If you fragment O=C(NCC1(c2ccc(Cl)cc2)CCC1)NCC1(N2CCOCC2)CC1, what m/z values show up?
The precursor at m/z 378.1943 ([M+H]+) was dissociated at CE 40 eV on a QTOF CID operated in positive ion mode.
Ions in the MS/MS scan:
moz:183.1133 rel:90
moz:179.0625 rel:4
moz:157.1339 rel:13
moz:155.1185 rel:15
moz:153.1026 rel:3
moz:140.1074 rel:100
moz:139.0870 rel:16
moz:128.1052 rel:6
moz:127.0869 rel:2
moz:125.0159 rel:15
moz:112.1129 rel:2
moz:112.0762 rel:35
moz:111.0921 rel:10
moz:110.0970 rel:4
moz:100.0762 rel:7
moz:88.0765 rel:7
moz:86.0606 rel:4
moz:70.0656 rel:3
CCS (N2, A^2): 184.3
